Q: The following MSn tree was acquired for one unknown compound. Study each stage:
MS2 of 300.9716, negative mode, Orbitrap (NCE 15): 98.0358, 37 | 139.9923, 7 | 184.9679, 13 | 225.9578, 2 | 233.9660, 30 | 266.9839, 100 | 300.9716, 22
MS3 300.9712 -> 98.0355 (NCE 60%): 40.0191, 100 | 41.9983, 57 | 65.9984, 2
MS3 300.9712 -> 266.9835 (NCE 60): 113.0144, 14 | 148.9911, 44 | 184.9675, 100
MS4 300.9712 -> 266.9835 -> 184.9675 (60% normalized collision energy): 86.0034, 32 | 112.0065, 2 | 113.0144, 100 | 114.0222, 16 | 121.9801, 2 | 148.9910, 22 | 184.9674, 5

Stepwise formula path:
C10H7Cl2N4OS- -(C7H3Cl2NS)-> C3H4N3O-
C10H7Cl2N4OS- -(H2S)-> C10H5Cl2N4O-
{"adduct": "[M-H]-", "formula": "C10H8Cl2N4OS", "smiles": "N#CCC(=O)NNC(=S)Nc1ccc(Cl)c(Cl)c1", "name": "iKIX1"}
